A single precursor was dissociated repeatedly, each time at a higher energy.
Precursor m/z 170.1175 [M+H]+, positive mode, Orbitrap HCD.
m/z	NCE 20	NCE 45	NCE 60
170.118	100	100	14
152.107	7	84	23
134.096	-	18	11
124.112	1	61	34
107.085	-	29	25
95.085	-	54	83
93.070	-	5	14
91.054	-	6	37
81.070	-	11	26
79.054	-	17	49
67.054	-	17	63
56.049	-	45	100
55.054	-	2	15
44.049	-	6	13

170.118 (C9H16NO2+) rules the low-energy spectrum, and 56.049 (C3H6N+) rules the high-energy one.
Fragment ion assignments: 152.107 C9H14NO+, 134.096 C9H12N+, 124.112 C8H14N+, 107.085 C8H11+, 95.085 C7H11+, 93.070 C7H9+, 91.054 C7H7+, 81.070 C6H9+. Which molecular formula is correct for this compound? C9H15NO2. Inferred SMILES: O=C(O)C1C2CCCC1CNC2.
